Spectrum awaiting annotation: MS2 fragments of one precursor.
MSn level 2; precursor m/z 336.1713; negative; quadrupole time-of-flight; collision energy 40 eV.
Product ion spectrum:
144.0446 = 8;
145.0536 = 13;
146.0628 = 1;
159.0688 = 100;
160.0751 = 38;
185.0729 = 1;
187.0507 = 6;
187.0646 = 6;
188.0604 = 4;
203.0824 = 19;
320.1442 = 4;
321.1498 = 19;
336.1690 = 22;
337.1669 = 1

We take [M-H]-, so the intact neutral weighs 336.1713 + 1.0073 = 337.1786 Da.
Of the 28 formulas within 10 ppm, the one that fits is C20H23N3O2 (-1.3 ppm, RDBE 11).
Formulas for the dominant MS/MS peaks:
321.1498 C19H19N3O2-, loss of a methyl radical (CH3)
203.0824 C11H11N2O2-, loss of C9H11N
187.0646 C11H9NO2-, loss of C9H13N2
187.0507 C10H7N2O2-, loss of C10H15N
159.0688 C10H9NO-, loss of C10H13N2O
145.0536 C9H7NO-, loss of C11H15N2O
144.0446 C9H6NO-, loss of C11H16N2O
Taken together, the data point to 3,3-dimethyl-N-[2-(6-methylpyridin-3-yl)propan-2-yl]-2-oxo-2,3-dihydro-1H-indole-5-carboxamide (C20H23N3O2; Cc1ccc(C(C)(C)NC(=O)c2ccc3c(c2)C(C)(C)C(=O)N3)cn1).
